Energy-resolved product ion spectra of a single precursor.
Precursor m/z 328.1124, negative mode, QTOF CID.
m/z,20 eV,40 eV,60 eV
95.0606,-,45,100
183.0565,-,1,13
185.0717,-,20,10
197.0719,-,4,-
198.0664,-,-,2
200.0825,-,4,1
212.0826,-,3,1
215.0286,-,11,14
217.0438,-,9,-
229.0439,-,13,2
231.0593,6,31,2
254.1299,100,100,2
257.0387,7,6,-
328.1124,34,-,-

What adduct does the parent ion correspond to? [M-H]-. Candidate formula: C17H19N3O2S. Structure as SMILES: C(=O)(CSc1nc(=O)c(C)c(-c2ccccc2)[nH]1)NCC1CC1.
